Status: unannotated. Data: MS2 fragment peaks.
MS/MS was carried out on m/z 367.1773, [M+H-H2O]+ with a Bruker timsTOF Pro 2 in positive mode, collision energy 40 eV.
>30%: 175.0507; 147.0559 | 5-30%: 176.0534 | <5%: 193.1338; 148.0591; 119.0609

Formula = C20H24N4O4
Smiles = CCc1[nH]c(C(=O)Nc2cccc(N3CCCNC3=O)c2)c(C)c1C(=O)OC
Name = methyl 2-ethyl-4-methyl-5-{[3-(2-oxo-1,3-diazinan-1-yl)phenyl]carbamoyl}-1H-pyrrole-3-carboxylate
